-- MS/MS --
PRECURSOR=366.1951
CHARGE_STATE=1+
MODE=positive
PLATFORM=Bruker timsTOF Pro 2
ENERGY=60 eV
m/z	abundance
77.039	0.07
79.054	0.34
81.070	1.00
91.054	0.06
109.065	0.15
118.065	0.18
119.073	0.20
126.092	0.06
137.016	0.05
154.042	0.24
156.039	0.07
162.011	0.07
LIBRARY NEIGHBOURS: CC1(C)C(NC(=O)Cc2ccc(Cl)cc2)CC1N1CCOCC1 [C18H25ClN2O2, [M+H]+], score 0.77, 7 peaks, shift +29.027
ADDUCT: [M+H]+
CANDIDATE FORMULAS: C19H28ClN3O2 (+2.2 ppm), C14H25F6N3O (-6.5 ppm), C15H24ClN9 (+9.6 ppm); 42 CHNOPSFCl formulas within 10 ppm
FORMULA: C19H28ClN3O2
NAME: 3-amino-N-[2-(2-chlorophenyl)-2-(morpholin-4-yl)ethyl]cyclohexane-1-carboxamide
SMILES: NC1CCCC(C(=O)NCC(c2ccccc2Cl)N2CCOCC2)C1
